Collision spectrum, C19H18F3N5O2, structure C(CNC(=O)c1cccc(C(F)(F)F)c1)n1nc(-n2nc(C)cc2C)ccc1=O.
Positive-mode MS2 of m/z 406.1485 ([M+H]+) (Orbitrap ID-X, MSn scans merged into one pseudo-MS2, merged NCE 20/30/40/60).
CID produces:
97.076/118 | 145.026/681 | 173.021/804 | 173.032/201 | 191.093/450 | 216.063/999 | 217.108/387 | 406.148/546
